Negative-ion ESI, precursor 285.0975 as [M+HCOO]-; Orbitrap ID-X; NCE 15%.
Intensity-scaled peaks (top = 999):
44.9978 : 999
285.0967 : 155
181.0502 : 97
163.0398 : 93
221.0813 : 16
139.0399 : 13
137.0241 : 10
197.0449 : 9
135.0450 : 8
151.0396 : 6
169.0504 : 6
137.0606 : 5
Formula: C12H16O5
Fragments: 181.0502 C9H9O4-, 163.0398 C9H7O3-
Np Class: Terpenoids > Meroterpenoids > Miscellaneous meroterpenoids
Name: Acremine I
Smiles: CC(C)(O)C1OC1C1=CC(=O)C2(C)OC2C1O
Reported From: Acremonium byssoides
